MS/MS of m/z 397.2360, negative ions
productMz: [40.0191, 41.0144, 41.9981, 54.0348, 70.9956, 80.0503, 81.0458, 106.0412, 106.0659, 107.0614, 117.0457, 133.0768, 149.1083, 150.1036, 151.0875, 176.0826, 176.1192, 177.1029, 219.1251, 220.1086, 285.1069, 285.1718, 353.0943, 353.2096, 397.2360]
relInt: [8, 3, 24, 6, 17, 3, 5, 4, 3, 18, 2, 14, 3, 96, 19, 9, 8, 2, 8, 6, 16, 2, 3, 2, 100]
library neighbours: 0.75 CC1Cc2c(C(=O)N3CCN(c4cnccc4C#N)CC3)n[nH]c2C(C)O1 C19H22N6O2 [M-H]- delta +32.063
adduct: [M-H]-
candidate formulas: C18H39O7P (-0.2 ppm), C21H30N6O2 (+0.6 ppm), C13H34N8O4S (+2.3 ppm), C16H30F4N6O (+3.9 ppm), C20H34N2O6 (+4.0 ppm); 26 CHNOPSFCl formulas within 5 ppm
formula: C21H30N6O2
fragments: 176.1192 C10H14N3-; 176.0826 C9H10N3O-; 151.0875 C8H11N2O-; 150.1036 C8H12N3-; 133.0768 C8H9N2-; 107.0614 C6H7N2-; 41.9981 CNO-; 40.0191 C2H2N-
smiles: C1CN(c2cc(C)nc(C(C)C)n2)CCN1C(=O)c1n[nH]c2c1CC(C)OC2C
instrument: Orbitrap ID-X, MSn scans merged into one pseudo-MS2
collision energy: stepped or merged NCE 20/40/45/60
